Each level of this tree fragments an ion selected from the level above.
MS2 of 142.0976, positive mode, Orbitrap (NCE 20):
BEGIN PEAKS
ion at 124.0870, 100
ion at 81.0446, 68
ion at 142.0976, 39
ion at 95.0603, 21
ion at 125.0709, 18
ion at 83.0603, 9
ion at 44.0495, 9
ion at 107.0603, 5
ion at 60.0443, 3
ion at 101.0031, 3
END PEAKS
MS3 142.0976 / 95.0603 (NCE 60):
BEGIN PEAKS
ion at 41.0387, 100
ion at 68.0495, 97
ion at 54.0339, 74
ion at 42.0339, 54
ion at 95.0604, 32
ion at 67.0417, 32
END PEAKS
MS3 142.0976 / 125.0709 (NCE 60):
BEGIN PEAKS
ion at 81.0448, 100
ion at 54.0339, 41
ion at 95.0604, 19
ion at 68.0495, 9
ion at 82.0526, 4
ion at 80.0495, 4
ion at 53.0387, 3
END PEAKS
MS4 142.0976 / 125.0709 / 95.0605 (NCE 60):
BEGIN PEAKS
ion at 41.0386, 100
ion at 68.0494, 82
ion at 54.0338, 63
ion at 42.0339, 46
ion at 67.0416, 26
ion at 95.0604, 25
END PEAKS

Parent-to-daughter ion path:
C6H12N3O+, minus CH5NO gives C5H7N2+
C6H12N3O+, minus H3N gives C6H9N2O+, minus CH2O gives C5H7N2+
1. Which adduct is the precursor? [M+H]+
2. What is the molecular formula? C6H11N3O
3. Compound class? Organic nitrogen compounds > Organonitrogen compounds > Amines
4. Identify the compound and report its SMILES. NC(CO)Cc1cnc[nH]1
5. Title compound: L-histidinol
6. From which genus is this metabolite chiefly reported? Phaseolus
